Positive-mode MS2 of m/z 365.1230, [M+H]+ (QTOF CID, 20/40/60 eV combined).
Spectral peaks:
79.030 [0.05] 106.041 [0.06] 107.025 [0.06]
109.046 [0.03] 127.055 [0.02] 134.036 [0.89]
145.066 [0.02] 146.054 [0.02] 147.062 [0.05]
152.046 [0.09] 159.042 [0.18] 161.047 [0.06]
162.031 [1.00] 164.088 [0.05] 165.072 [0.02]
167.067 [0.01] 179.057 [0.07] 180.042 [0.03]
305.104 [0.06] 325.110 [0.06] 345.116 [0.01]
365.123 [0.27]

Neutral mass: 364.1147
Elemental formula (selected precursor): C17H16F3N4O2+
Which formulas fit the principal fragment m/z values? 325.110 C17H14FN4O2+, 305.104 C17H13N4O2+, 179.057 C7H7N4O2+, 162.031 C7H4N3O2+, 159.042 C8H6F3+
Neutral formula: C17H15F3N4O2
Rings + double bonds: 11
Structure, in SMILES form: CC(Cc1ccccc1C(F)(F)F)NC(=O)c1ccc2[nH]c(=O)[nH]c2n1
